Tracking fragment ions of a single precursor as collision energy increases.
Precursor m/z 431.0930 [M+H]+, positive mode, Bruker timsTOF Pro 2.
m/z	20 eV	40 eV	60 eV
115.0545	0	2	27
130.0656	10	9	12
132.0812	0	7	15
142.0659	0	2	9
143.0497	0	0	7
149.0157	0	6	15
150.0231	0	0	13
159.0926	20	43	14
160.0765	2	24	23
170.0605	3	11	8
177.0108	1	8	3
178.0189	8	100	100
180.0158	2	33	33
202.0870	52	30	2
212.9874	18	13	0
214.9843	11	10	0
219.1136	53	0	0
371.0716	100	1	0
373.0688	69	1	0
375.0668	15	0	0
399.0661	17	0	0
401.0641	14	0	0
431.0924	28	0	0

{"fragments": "399.0661 C21H17Cl2N2O2+; 371.0716 C20H17Cl2N2O+; 219.1136 C12H15N2O2+; 212.9874 C10H7Cl2O+; 202.0870 C12H12NO2+; 170.0605 C11H8NO+; 160.0765 C10H10NO+; 159.0926 C10H11N2+", "formula": "C22H20Cl2N2O3", "smiles": "COC(=O)C(Cc1c[nH]c2ccccc12)NC(=O)C1CC1c1ccc(Cl)cc1Cl"}
